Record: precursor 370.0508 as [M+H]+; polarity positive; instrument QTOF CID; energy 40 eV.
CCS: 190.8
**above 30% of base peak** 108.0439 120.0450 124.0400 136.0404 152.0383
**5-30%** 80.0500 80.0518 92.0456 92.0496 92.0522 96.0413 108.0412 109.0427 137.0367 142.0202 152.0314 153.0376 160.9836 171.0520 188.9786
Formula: C16H16ClNO5S
Smiles: c1(OCC)cc(C)c(Cl)cc1S(=O)(=O)Nc1cccc(C(=O)O)c1
